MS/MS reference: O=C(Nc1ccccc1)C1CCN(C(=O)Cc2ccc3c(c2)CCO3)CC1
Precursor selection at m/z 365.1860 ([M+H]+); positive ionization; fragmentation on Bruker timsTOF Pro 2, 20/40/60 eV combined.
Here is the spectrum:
77.039 4 [C6H5+], 79.055 4 [C6H7+], 84.081 20 [C5H10N+], 94.066 6 [C6H8N+], 103.055 4 [C8H7+], 105.070 9 [C8H9+], 112.076 88 [C6H10NO+], 133.065 100 [C9H9O+], 205.134 16 [C12H17N2O+], 272.128 3 [C16H18NO3+], 365.187 64 [C22H25N2O3+]
CCS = 193.7
